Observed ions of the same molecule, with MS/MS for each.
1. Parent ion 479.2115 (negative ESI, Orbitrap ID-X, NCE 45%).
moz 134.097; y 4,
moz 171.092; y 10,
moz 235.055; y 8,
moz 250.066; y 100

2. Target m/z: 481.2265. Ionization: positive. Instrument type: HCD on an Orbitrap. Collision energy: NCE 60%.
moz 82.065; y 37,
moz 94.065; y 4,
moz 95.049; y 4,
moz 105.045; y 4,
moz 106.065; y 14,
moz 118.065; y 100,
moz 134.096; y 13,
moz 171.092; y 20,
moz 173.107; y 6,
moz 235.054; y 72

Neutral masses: 480.2188 from 479.2115 as [M-H]-; 480.2192 from 481.2265 as [M+H]+.
Formula	C26H32N4O3S
Fragments	from the [M-H]- precursor, 250.066 C11H12N3O2S-; 235.055 C11H11N2O2S-; 134.097 C9H12N-
Smiles	Cc1cc(C)c(NC(=O)C2CCN(S(=O)(=O)c3c(C)nn(-c4ccccc4)c3C)CC2)c(C)c1
Name	1-[(3,5-DIMETHYL-1-PHENYL-1H-PYRAZOL-4-YL)SULFONYL]-N-(2,4,6-TRIMETHYLPHENYL)PIPERIDINE-4-CARBOXAMIDE
